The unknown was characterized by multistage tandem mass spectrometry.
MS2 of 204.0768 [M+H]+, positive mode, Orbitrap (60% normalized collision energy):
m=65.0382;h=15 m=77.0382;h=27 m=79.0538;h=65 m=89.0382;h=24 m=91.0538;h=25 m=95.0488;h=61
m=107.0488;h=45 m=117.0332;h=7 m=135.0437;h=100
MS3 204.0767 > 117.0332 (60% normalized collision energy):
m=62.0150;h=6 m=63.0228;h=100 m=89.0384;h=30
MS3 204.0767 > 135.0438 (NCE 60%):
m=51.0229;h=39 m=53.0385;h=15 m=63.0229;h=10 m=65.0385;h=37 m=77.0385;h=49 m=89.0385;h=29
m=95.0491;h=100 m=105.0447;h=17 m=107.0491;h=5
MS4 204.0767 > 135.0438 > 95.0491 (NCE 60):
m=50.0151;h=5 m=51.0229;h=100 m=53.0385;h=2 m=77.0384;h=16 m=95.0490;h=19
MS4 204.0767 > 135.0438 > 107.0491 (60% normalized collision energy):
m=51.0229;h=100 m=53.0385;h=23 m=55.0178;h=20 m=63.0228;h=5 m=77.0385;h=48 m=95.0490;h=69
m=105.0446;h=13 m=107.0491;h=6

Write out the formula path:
C10H10N3O2+ -(C2H5N3O)-> C8H5O+
C10H10N3O2+ -(C2H3N3)-> C8H7O2+ -(C2O)-> C6H7O+
C10H10N3O2+ -(C2H3N3)-> C8H7O2+ -(CO)-> C7H7O+
{"formula": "C10H9N3O2", "smiles": "n1(Cc2cccc(C(=O)O)c2)cncn1"}
